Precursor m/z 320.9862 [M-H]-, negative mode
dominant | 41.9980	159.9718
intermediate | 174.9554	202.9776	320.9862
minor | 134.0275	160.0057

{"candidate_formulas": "C8H10Cl2F2N2O5 (0.0 ppm), C10H12ClN2O4PS (-2.8 ppm), C11H12Cl2N2O3S (-3.4 ppm); 54 CHNOPSFCl formulas within 5 ppm", "formula": "C11H12Cl2N2O3S", "precursor_ion": "C11H11Cl2N2O3S-", "fragments": "202.9776 C7H5Cl2N2O-, 159.9718 C6H4Cl2N-, 134.0275 C4H8NO2S-, 41.9980 CNO-", "diagnostic_ions": "41.9980 = cyanate", "smiles": "C1C(NC(=O)Nc2ccc(Cl)c(Cl)c2)CCS1(=O)=O", "instrument": "Orbitrap ID-X", "collision_energy": "NCE 20"}
